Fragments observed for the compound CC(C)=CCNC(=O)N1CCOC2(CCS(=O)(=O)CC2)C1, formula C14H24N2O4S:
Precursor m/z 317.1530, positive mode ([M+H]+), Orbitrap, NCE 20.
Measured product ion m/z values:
dominant (30-100%): 261.090 | intermediate (5-30%): 317.153	232.064	206.085 | minor (0-5%): 163.042
